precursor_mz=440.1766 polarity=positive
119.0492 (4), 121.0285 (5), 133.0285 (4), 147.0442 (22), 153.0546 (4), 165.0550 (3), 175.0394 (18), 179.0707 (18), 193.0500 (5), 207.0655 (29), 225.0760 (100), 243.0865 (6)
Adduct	[M+NH4]+
Formula	C17H26O12
Class	Prenol lipids / Terpene glycosides
Np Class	Terpenoids; Monoterpenoids
Smiles	COC(=O)C1=COC(OC2OC(CO)C(O)C(O)C2O)C2C1(O)CC(O)C2(C)O
Name	Lamiide
Reported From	Phyla dulcis, Phlomis linearis, among others
Instrument	Orbitrap ID-X
Collision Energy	stepped or merged NCE 15/20/60
